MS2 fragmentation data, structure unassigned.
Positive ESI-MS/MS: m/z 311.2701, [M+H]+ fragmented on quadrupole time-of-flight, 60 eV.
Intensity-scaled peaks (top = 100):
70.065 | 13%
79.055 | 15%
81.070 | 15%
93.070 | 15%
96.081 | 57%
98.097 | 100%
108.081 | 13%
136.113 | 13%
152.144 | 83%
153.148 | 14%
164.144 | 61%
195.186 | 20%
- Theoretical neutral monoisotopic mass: 310.2620
- Proposed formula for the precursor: C18H35N2O2+
- Assign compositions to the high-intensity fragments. 195.186 C12H23N2+; 164.144 C11H18N+; 152.144 C10H18N+; 98.097 C6H12N+; 96.081 C6H10N+; 93.070 C7H9+; 81.070 C6H9+; 79.055 C6H7+
- What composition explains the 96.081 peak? C6H10N+
- Which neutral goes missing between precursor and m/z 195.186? C6H12O2
- Formula: C18H34N2O2
- Count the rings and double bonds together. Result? 3
- Functional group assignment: amide, alcohol, tertiary amine, piperidine
- Structure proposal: CC(=O)N1CCCCCC1C1CCN(CCC(C)(C)O)CC1
